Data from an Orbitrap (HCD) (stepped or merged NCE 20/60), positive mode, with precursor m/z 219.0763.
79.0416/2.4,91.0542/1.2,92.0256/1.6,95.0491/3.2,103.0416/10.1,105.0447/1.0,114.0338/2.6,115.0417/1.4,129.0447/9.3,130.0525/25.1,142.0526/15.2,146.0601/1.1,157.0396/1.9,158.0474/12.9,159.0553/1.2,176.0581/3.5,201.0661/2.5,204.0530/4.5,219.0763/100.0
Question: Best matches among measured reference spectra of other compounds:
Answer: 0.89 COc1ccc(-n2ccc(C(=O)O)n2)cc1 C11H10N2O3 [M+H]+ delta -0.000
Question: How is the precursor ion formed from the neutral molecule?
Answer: [M+H]+
Question: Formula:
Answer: C11H10N2O3
Question: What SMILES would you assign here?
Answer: COc1cccc(-n2ccc(C(=O)O)n2)c1
Question: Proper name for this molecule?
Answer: 1-(3-methoxyphenyl)-1H-pyrazole-3-carboxylic acid
